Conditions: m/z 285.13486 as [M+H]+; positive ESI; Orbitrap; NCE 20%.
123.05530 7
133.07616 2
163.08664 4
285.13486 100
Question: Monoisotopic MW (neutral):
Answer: 284.1273
Question: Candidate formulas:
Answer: C15H16N4O2 (+0.9 ppm), C12H25FO2S2 (-1.5 ppm), C10H19F3N4S (-2.4 ppm); 12 CHNOPSFCl formulas within 5 ppm
Question: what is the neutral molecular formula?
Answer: C15H16N4O2
Question: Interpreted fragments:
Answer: 163.08664 C9H11N2O+; 123.05530 C6H7N2O+
Question: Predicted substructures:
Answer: amide; pyridine; pyrimidine
Question: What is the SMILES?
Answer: O=C(NC1(c2ncccn2)CCOCC1)c1ccncc1
